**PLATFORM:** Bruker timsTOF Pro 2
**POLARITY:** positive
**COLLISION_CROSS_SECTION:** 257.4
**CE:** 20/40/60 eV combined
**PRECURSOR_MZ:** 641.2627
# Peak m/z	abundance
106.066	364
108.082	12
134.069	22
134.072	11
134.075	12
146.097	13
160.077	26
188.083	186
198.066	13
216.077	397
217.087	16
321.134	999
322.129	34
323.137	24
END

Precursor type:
[2M+H]+
Which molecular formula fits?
C18H16N4O2
Degree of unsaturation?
13
functional_groups:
amide; lactam; benzene ring; pyrazole
Can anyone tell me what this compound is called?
N-(2H-indazol-6-yl)-5-oxo-1-phenylpyrrolidine-3-carboxamide
Structure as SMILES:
c12cc(NC(=O)C3CC(=O)N(c4ccccc4)C3)ccc1c[nH]n2
